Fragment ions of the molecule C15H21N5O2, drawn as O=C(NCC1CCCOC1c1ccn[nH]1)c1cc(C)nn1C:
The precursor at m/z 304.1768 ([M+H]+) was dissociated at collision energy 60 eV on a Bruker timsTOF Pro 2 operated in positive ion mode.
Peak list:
m/z 69.045/4; 80.050/19; 81.045/68; 94.064/4; 95.061/15; 106.053/3; 107.061/31; 109.077/4; 119.061/4; 121.077/3; 123.055/100; 135.091/14
CCS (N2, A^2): 175.6
